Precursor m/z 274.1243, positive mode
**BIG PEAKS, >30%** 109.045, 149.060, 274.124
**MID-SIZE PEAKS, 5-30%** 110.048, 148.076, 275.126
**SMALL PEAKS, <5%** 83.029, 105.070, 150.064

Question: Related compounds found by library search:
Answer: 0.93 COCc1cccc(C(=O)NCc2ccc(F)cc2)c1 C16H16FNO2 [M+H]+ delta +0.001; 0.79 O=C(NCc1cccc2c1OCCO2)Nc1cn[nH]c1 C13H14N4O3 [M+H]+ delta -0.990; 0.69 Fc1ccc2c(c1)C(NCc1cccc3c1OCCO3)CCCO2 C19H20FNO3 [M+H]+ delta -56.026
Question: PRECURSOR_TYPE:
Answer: [M+H]+
Question: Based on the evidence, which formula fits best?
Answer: C16H16FNO2
Question: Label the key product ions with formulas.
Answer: 149.060 C9H9O2+, 148.076 C9H10NO+, 109.045 C7H6F+
Question: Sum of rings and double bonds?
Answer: 9
Question: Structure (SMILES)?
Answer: Cc1ccc(C(=O)NCc2ccc(F)cc2)cc1CO
Question: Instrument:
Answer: Bruker timsTOF Pro 2
Question: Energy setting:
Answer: 20 eV
Question: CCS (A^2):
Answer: 167.3
